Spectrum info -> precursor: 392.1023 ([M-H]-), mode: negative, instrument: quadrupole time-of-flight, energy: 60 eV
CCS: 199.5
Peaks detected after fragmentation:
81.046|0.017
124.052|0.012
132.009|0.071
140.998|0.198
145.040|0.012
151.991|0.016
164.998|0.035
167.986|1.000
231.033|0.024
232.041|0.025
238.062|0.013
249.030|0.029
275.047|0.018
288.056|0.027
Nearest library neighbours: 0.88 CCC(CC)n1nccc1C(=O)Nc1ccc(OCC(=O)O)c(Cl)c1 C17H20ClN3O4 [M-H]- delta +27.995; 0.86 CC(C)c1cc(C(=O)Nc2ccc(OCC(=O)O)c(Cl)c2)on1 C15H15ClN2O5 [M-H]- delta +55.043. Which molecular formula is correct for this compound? C18H20ClN3O5. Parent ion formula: C18H19ClN3O5-. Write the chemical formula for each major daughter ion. 167.986 C7H3ClNO2-, 164.998 C8H4ClNO-, 132.009 C7H2NO2-. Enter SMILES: O=C(Nc1ccc(OCC(=O)O)c(Cl)c1)c1cc(C)nn1C1CCOCC1.
